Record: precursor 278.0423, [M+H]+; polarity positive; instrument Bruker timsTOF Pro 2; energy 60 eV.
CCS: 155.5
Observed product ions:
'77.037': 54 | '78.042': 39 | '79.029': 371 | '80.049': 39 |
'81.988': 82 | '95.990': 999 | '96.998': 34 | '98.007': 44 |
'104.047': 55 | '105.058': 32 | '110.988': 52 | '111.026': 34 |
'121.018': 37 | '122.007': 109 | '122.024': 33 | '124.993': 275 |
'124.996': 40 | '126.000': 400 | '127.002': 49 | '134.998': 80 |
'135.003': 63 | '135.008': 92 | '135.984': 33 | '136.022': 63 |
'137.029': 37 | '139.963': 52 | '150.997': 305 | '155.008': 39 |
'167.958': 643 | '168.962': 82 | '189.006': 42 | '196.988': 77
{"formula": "C12H11N3OS2", "groups": "nitrile; thioether; thiophene; pyrimidine", "name": "3-{[4-oxo-3-(prop-2-en-1-yl)-3H,4H-thieno[2,3-d]pyrimidin-2-yl]sulfanyl}propanenitrile", "smiles": "C=CCn1c(SCCC#N)nc2sccc2c1=O"}
